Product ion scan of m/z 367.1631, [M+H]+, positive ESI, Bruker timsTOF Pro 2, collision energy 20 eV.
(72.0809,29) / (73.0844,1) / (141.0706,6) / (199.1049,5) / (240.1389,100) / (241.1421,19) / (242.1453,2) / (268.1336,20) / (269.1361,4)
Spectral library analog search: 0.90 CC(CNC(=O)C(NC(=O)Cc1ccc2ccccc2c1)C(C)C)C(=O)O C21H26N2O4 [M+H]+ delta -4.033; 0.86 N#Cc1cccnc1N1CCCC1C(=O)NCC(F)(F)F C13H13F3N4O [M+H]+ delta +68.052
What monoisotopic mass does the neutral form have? 366.1555
Anyone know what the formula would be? C19H21F3N2O2
Can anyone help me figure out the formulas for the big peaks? 268.1336 C17H18NO2+, 199.1049 C7H14F3N2O+, 72.0809 C4H10N+
Report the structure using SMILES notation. N(CC(F)(F)F)C(=O)C(NC(=O)Cc1cccc2ccccc12)C(C)C
